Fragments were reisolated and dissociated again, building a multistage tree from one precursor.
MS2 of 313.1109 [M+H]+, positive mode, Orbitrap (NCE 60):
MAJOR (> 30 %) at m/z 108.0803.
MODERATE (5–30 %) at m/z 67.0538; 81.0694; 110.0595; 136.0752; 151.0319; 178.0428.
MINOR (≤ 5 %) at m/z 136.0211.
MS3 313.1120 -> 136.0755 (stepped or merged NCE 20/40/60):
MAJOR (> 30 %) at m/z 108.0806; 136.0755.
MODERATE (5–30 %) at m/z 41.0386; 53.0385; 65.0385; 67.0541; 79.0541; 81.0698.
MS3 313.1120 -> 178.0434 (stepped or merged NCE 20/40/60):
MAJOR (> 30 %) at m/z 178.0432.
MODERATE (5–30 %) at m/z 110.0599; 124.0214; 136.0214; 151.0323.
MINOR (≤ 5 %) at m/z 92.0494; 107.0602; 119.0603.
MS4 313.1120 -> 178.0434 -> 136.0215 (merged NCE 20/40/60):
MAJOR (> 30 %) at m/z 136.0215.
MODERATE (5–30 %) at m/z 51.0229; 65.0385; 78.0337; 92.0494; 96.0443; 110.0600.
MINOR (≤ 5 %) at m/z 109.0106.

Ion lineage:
C16H17N4OS+ -(C8H7N3S)-> C8H10NO+
C16H17N4OS+ -(C8H9NO)-> C8H8N3S+ -(CH2N2)-> C7H6NS+
Candidate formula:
C16H16N4OS
Suggested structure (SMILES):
Cc1ccc(C)n1CC(=O)Nc1nc(-c2ccccn2)cs1
